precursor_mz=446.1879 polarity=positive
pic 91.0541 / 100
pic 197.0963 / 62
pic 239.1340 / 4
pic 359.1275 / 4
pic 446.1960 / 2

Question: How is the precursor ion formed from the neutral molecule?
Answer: [M+H]+
Question: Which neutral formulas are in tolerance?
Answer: C26H24FN3O3 (+1.0 ppm), C23H28ClF4NO (+2.4 ppm), C18H31N5O4S2 (-2.5 ppm), C17H30ClF6NO3 (-2.7 ppm), C12H28ClF4N7O4 (-4.8 ppm); 91 CHNOPSFCl formulas within 5 ppm
Question: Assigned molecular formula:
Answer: C26H24FN3O3
Question: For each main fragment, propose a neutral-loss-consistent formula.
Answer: 197.0963 C14H13O+, 91.0541 C7H7+
Question: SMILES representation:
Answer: N(Cc1ccc(F)cc1)(Cc1ccc(OCc2ccccc2)cc1)Cc1ncc(C(=O)O)[nH]1
Question: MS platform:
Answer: Orbitrap ID-X
Question: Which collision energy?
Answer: NCE 20
